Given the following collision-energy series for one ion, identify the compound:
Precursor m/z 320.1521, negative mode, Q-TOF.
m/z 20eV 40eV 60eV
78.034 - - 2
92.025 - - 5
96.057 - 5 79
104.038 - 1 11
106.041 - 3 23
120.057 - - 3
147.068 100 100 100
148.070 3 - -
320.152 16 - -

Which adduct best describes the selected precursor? [M-H]-
Anyone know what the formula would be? C18H19N5O
Which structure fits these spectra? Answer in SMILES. Cc1cc2nccc(NC(=O)NCc3ccc4c(c3)CCC4)n2n1
